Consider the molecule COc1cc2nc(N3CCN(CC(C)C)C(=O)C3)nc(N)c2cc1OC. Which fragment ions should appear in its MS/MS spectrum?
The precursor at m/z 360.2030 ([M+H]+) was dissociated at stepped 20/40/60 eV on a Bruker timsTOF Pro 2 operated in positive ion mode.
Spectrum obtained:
productMz <- c(217.073, 231.089, 233.104, 245.105, 247.120, 261.100, 261.135, 360.205)
i <- c(6, 18, 32, 15, 19, 14, 18, 100)
annotation <- c("C10H9N4O2+", "C11H11N4O2+", "C11H13N4O2+", "C12H13N4O2+", "C12H15N4O2+", "C12H13N4O3+", "C13H17N4O2+", "C18H26N5O3+")
CCS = 194.7
